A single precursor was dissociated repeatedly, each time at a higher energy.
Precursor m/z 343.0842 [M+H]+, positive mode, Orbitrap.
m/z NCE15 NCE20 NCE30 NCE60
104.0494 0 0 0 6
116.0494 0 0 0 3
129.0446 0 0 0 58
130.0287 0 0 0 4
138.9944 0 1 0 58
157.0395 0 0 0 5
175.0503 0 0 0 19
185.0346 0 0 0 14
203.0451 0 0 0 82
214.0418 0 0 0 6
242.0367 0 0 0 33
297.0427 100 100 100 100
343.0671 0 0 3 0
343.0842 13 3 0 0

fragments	297.0427 C16H10ClN2O2+; 203.0451 C10H7N2O3+; 185.0346 C10H5N2O2+; 175.0503 C9H7N2O2+; 138.9944 C7H4ClO+; 129.0446 C8H5N2+
formula	C18H15ClN2O3
smiles	CCOC(=O)c1c(N)c(C(=O)c2ccc(Cl)cc2)n2ccccc12
